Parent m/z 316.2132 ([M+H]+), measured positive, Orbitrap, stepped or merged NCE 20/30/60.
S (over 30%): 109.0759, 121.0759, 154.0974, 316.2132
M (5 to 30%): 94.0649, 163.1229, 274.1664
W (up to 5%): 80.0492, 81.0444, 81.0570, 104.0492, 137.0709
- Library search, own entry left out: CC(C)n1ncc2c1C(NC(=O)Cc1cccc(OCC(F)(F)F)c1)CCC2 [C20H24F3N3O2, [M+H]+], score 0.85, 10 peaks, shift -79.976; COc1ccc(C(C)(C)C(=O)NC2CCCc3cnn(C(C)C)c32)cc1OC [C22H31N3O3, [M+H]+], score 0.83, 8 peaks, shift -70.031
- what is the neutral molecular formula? C17H25N5O
- SMILES: Cc1n[nH]c(C)c1CC(=O)NC1CCCc2cnn(C(C)C)c21
